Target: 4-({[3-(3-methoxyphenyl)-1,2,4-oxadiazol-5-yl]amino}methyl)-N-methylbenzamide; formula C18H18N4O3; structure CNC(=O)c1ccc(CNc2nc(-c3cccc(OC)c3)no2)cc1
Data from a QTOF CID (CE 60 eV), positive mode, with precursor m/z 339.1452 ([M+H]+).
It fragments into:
strong (>30%): 77.040 89.040 92.026 107.050 120.081
medium (5-30%): 79.055 91.054 118.041 149.072 160.040
weak (<5%): 105.034 105.058 106.053 117.045 118.053 118.066 119.073 132.045 134.048
